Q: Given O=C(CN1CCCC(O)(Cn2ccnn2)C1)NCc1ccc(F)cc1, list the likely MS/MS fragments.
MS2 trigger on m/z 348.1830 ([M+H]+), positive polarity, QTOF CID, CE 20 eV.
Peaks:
Large: [348.1836 261.1403]
Medium: [279.1506 249.1396 195.1245 167.1186 126.0921]
Small: [330.1722 171.1140 109.0455 96.0812]
Collision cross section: 184.2
